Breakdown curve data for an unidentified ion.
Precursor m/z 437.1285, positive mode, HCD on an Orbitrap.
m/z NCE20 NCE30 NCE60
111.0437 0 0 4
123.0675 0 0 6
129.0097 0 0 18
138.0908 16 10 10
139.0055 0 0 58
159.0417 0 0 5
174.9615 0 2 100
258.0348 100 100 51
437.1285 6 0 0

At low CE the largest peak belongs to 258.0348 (C11H13ClNO2S+); by high CE, 174.9615 (C6H4ClO2S+) is largest.
- What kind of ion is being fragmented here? [M+H]+
- Which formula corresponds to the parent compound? C21H25ClN2O4S
- Can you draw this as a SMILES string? C(C(=O)Nc1cc(C)ccc1OC)C1CCCCN1S(=O)(=O)c1ccc(Cl)cc1
